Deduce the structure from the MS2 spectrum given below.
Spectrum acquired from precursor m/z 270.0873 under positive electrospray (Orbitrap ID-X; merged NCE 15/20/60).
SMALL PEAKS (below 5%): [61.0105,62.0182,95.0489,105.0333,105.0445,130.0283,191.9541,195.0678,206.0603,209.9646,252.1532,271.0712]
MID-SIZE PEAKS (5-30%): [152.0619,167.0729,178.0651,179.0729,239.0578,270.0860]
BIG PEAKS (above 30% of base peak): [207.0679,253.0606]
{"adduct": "[M+H]+", "neutral_mass": "269.0800", "precursor_ion": "C14H12N3O3+", "fragments": "253.0606 C14H9N2O3+, 207.0679 C14H9NO+, 179.0729 C13H9N+", "neutral_losses": "H3N (ammonia) to 253.0606", "diagnostic_ions": "105.0333 = benzoyl", "formula": "C14H11N3O3", "rdbe": "11", "groups": "lactam, aniline nitrogen, nitro, benzene ring", "smiles": "O=C1NC(c2ccc([N+](=O)[O-])cc2)Nc2ccccc21"}
